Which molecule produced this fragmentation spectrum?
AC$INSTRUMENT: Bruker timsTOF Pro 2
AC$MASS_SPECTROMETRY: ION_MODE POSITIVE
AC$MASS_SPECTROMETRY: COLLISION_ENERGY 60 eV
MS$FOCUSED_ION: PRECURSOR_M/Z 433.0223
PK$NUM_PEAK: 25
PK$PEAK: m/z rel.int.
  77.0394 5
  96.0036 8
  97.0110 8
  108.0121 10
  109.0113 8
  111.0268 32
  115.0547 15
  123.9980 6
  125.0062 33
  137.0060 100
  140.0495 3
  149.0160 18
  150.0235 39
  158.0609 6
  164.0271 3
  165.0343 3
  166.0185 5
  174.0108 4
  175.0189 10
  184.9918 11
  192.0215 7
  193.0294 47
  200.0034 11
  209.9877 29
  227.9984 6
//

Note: [M+H]+ assumed; M = 433.0223 - 1.0073 = 432.0150 Da.
366 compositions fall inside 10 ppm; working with C17H18Cl2N2O3S2 (+3.3 ppm; RDBE 9).
The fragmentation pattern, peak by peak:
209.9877 C10H6Cl2N+, loss of C7H13NO3S2
184.9918 C9H7Cl2+, loss of C8H12N2O3S2
149.0160 C9H6Cl+, loss of C8H13ClN2O3S2
137.0060 C7H5OS+, loss of C10H14Cl2N2O2S
125.0062 C6H5OS+, loss of C11H14Cl2N2O2S
115.0547 C9H7+, loss of C8H12Cl2N2O3S2
111.0268 C6H7S+, loss of C11H12Cl2N2O3S
Solution: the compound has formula C17H18Cl2N2O3S2 and SMILES CS(=O)(=O)NCCc1ccc(C(=O)N2CCc3c(ccc(Cl)c3Cl)C2)s1.
